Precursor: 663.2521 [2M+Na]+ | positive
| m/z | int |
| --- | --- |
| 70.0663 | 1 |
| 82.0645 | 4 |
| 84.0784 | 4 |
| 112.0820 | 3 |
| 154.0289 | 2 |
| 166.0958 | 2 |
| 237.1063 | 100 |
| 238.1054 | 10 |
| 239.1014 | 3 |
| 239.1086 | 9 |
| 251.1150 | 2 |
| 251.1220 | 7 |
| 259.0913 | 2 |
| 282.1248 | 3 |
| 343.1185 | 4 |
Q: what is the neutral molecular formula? C15H20N4O2S. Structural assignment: Cc1nc(C2CCCN2CC(=O)NCCc2ccsc2)no1. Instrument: Bruker timsTOF Pro 2. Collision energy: 60 eV. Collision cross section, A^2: 249.8.
